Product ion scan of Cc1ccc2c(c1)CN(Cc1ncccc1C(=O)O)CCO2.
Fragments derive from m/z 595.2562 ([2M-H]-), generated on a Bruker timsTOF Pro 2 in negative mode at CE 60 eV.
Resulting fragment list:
92.0508 -> 100 | 119.0604 -> 3 | 121.0660 -> 12 | 133.0767 -> 88 | 147.0804 -> 10 | 161.0865 -> 2 | 177.0675 -> 9 | 227.1215 -> 4 | 297.1226 -> 17
CCS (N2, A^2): 235.2
